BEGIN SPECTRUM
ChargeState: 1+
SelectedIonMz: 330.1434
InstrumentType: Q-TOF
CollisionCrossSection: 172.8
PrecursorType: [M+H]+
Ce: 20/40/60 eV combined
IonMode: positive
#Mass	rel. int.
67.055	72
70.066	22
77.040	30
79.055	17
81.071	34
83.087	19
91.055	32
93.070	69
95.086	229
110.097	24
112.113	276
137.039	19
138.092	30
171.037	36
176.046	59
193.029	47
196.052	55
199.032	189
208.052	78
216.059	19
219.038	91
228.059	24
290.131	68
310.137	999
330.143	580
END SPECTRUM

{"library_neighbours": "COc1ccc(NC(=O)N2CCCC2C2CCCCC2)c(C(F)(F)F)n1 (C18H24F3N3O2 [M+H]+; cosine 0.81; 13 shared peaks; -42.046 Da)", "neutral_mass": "329.1351", "formula": "C15H18F3N3O2", "fragments": "310.137 C15H18F2N3O2+, 112.113 C7H14N+, 95.086 C7H11+", "smiles": "COc1ccc(NC(=O)N2CCC(C3CC3)C2)c(C(F)(F)F)n1"}
